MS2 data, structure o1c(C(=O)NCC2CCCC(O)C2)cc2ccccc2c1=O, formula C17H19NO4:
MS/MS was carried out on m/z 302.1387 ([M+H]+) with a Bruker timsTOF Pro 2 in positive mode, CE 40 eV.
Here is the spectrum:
strong (>30%): 145.029 [C9H5O2+]
medium (5-30%): 89.039 95.086 [C7H11+] 117.034 [C8H5O+] 173.024 [C10H5O3+]
weak (<5%): 67.054 [C5H7+] 93.070 [C7H9+]
CCS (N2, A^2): 172.9
